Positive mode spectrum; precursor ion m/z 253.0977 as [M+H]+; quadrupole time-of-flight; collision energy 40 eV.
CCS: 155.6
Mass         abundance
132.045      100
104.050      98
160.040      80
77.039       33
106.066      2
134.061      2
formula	C15H12N2O2
smiles	Nc1c(C(=O)Nc2ccccc2)oc2ccccc12
name	3-amino-N-phenyl-1-benzofuran-2-carboxamide
